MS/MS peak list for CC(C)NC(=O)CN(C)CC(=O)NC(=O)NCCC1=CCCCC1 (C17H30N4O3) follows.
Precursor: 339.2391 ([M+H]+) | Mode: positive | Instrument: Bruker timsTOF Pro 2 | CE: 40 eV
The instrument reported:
72.081=379,99.056=941,101.071=45,109.102=49,127.051=307
143.118=999,214.119=39
CCS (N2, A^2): 192.7
